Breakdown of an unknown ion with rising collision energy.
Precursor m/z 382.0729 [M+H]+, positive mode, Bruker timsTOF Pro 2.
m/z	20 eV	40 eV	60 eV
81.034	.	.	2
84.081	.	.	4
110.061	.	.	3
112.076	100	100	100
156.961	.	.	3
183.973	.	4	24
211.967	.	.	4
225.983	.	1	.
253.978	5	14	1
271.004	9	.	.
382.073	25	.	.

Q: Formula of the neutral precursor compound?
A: C17H17Cl2N3O3
Q: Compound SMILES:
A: Cc1oc(-c2ccc(Cl)c(Cl)c2)nc1C(=O)NC1CCN(C)C(=O)C1
